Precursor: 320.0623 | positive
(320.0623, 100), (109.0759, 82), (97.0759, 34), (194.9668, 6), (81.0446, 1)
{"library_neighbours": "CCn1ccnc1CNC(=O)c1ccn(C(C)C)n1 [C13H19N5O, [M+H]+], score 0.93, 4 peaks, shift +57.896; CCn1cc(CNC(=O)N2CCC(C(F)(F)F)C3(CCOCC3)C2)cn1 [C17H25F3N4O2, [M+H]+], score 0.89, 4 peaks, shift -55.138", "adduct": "[M+H]+", "neutral_mass": "319.0546", "candidate_formulas": "C7H16Cl2FN7S (+0.4 ppm), C12H17NO5S2 (+0.7 ppm), C12H9N5O6 (-0.8 ppm), C15H14ClN3OS (+1.3 ppm); 35 CHNOPSFCl formulas within 5 ppm", "formula": "C15H14ClN3OS", "fragments": "194.9668 C9H4ClOS+, 109.0759 C6H9N2+, 97.0759 C5H9N2+", "rdbe": "10", "smiles": "CCn1cc(CNC(=O)c2sc3ccccc3c2Cl)cn1", "instrument": "Orbitrap ID-X", "collision_energy": "NCE 20%"}
